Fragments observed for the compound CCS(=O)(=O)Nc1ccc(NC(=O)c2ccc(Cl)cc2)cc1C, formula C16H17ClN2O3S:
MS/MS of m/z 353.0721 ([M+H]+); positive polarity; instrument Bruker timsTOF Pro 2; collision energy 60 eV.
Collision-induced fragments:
[74.0152, 33][C6H2+] [75.0229, 111][C6H3+] [94.0653, 46][C6H8N+] [110.9999, 1000][C6H4Cl+] [121.0763, 87][C7H9N2+] [138.9950, 860][C7H4ClO+]
Ion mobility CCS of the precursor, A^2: 189.2
